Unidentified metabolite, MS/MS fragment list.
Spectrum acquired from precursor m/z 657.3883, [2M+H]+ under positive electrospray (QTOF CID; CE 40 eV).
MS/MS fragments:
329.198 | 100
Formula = C18H24N4O2
Groups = amide; benzene ring
Smiles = CCC(C)c1ccccc1OCC(=O)N1CCn2c(C)nnc2C1
